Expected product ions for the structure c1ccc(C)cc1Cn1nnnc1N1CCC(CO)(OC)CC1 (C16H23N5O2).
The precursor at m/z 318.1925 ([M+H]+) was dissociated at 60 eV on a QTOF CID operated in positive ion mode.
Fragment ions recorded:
77.039,0.38 C6H5+
79.055,0.32 C6H7+
91.055,0.03 C7H7+
103.055,0.24 C8H7+
105.070,1.00 C8H9+
115.055,0.03
CCS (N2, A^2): 173.8
